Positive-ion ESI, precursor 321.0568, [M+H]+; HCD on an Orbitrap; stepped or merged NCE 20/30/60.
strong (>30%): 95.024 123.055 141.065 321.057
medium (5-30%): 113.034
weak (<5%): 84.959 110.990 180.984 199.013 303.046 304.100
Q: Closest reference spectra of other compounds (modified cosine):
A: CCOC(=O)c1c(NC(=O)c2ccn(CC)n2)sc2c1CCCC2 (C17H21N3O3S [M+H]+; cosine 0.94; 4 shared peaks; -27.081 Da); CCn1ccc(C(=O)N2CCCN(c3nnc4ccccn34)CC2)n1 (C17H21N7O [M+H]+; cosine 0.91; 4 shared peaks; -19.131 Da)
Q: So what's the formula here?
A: C14H13ClN4OS
Q: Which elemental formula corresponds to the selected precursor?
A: C14H14ClN4OS+
Q: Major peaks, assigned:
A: 123.055 C6H7N2O+, 95.024 C4H3N2O+
Q: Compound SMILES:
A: CCn1ccc(C(=O)Nc2nc3c(C)cc(Cl)cc3s2)n1
